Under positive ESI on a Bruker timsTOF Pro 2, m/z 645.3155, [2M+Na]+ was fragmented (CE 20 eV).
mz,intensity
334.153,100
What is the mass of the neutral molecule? 311.1634
Assigned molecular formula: C18H21N3O2
